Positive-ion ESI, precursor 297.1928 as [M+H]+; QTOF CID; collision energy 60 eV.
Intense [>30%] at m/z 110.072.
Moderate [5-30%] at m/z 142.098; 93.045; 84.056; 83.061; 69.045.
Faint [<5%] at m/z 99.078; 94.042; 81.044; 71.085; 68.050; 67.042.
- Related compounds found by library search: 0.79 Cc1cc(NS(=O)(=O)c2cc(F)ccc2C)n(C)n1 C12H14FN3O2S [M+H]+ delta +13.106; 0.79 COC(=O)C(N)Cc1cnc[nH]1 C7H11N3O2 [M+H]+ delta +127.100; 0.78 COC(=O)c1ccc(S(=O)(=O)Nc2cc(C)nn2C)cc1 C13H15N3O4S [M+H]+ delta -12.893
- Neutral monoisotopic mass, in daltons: 296.1848
- Which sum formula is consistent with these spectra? C14H24N4O3
- Assigned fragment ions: 142.098 C6H12N3O+; 110.072 C5H8N3+; 84.056 C3H6N3+
- How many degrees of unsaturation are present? 5
- What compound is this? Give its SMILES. c1cc(NC(=O)CNC(=O)CC(C)(C)C)nn1CCOC
